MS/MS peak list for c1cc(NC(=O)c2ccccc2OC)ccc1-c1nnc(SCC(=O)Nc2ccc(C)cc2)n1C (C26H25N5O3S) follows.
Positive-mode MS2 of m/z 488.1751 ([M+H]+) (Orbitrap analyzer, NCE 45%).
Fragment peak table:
135.0440 (100, C8H7O2+), 254.0812 (47), 308.1032 (37), 339.0909 (4, C17H15N4O2S+), 341.1066 (10, C17H17N4O2S+), 381.1015 (25, C19H17N4O3S+), 488.1737 (3, C26H26N5O3S+)
